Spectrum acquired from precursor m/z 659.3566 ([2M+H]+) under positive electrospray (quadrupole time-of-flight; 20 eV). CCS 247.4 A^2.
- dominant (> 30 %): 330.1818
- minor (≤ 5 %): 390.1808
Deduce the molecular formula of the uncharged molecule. C18H23N3O3
